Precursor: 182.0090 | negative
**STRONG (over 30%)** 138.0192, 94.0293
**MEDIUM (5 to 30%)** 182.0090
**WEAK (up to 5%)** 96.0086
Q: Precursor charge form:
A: [M-H]-
Q: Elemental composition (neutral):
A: C7H5NO5
Q: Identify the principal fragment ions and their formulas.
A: 138.0192 C6H4NO3-, 94.0293 C5H4NO-
Q: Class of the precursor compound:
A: Pyridinecarboxylic acids and derivatives
Q: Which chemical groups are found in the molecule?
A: carboxylic acid; pyridine
Q: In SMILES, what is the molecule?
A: O=C(O)c1cc(=O)cc(C(=O)O)[nH]1
Q: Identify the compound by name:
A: Chelidamic acid
Q: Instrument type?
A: Orbitrap ID-X
Q: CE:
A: 20% (normalized)
